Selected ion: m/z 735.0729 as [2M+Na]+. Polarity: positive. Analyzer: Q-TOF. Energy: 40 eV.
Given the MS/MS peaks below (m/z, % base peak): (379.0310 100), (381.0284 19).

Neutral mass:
356.0420
Formula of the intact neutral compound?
C15H17ClN2O2S2
What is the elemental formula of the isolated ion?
C30H34Cl2N4NaO4S4+
